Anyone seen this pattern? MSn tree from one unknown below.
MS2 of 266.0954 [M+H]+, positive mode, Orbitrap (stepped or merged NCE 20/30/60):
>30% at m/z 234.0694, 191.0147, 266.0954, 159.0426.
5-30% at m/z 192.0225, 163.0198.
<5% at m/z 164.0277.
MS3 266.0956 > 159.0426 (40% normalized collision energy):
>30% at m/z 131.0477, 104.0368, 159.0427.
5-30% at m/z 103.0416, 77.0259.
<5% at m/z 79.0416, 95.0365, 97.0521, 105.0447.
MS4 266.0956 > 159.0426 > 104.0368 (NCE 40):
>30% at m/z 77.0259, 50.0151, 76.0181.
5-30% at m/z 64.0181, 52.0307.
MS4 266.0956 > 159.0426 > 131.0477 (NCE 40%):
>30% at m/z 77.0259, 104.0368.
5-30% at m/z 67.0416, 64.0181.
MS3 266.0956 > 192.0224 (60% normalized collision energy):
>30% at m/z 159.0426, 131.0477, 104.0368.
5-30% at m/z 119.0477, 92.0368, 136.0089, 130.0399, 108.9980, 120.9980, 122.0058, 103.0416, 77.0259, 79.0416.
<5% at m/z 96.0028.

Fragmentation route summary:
C12H16N3O2S+ -(C4H11OS)-> C8H5N3O+ -(C2HNO)-> C6H4N2+
C12H16N3O2S+ -(C4H11OS)-> C8H5N3O+ -(CO)-> C7H5N3+
C12H16N3O2S+ -(C4H10O)-> C8H6N3OS+
{"formula": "C12H15N3O2S", "smiles": "CCCSc1ccc2nc(NC(=O)OC)[nH]c2c1", "name": "albendazole"}
